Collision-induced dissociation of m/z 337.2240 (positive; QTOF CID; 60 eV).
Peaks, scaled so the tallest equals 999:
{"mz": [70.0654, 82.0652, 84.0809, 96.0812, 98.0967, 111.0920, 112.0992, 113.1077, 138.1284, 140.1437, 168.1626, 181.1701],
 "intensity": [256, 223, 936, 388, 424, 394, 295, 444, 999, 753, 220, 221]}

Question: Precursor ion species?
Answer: [M+H]+
Question: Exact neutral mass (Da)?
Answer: 336.2161
Question: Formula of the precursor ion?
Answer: C17H29N4O3+
Question: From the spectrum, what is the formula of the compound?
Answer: C17H28N4O3
Question: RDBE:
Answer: 6
Question: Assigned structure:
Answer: Cc1cc(NC(=O)CN(C)C2CCCN(CC(C)(C)C)C2=O)no1
Question: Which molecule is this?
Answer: 2-{[1-(2,2-dimethylpropyl)-2-oxopiperidin-3-yl](methyl)amino}-N-(5-methyl-1,2-oxazol-3-yl)acetamide
